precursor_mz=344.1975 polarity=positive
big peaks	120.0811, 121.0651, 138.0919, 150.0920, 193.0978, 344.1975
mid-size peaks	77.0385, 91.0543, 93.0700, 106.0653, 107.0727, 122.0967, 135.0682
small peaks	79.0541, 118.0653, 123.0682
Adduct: [M+H]+
Formula: C19H25N3O3
Fragments: 193.0978 C10H13N2O2+; 150.0920 C9H12NO+; 138.0919 C8H12NO+; 121.0651 C8H9O+; 120.0811 C8H10N+
Rdbe: 9
Smiles: COc1ccc(CN(C)C(=O)NCc2c(C)cc(C)nc2OC)cc1
Instrument: Bruker timsTOF Pro 2
Collision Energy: 20/40/60 eV combined
Ccs: 180.0
